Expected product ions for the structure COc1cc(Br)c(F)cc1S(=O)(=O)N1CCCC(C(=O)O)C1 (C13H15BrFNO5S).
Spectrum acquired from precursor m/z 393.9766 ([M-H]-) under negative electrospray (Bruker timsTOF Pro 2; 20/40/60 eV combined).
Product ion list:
mz,intensity
78.919,17
203.923,4
236.903,3
266.911,2
281.923,4
317.961,2
349.987,100
393.976,40
Ion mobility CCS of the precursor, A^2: 170.7
